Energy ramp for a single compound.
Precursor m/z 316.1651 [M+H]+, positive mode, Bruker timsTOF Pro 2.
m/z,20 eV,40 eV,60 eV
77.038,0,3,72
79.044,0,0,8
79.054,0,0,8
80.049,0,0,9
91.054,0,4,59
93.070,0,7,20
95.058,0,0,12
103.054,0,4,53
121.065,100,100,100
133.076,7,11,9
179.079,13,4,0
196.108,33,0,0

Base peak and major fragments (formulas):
196.108 C9H14N3O2+, 133.076 C8H9N2+, 121.065 C8H9O+, 103.054 C8H7+, 93.070 C7H9+, 91.054 C7H7+, 77.038 C6H5+
Formula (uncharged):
C17H21N3O3
SMILES:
Cn1cc(C(=O)NC2CCCc3occc32)c(C2CCOC2)n1
